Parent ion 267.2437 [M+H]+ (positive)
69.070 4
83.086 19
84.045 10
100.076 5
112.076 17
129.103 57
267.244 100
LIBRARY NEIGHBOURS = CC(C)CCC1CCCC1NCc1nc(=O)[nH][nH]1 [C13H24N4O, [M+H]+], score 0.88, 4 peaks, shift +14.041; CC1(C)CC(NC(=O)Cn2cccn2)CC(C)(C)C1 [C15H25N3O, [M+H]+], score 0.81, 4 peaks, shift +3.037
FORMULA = C16H30N2O
FRAGMENTS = 129.103 C6H13N2O+; 112.076 C6H10NO+; 100.076 C5H10NO+; 84.045 C4H6NO+; 83.086 C6H11+; 69.070 C5H9+
GROUPS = lactam; secondary amine
SMILES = CC1(C)CC(NCCC2CCC(=O)N2)CC(C)(C)C1
INSTRUMENT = Bruker timsTOF Pro 2
COLLISION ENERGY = 20/40/60 eV combined
CCS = 170.7
